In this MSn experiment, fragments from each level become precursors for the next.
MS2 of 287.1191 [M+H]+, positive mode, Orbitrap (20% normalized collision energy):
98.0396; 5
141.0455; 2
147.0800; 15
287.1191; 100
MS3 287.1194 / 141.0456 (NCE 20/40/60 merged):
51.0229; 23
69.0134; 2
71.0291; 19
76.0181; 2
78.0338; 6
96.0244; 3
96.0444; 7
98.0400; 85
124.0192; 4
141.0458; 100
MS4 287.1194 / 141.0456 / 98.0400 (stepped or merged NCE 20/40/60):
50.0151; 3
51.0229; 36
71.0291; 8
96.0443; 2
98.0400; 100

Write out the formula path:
C16H16FN2O2+, minus C10H10O gives C6H6FN2O+, minus CHNO gives C5H5FN+
{"formula": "C16H15FN2O2", "smiles": "O=C(NC1CCc2ccccc2OC1)c1ccncc1F"}
